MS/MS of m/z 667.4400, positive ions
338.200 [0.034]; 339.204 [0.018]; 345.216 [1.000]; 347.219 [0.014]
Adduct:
[2M+Na]+
What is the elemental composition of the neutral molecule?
C18H30N2O3
Major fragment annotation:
345.216 C18H30N2NaO3+
MS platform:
Bruker timsTOF Pro 2
Collision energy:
stepped 20/40/60 eV
Collision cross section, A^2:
259.9
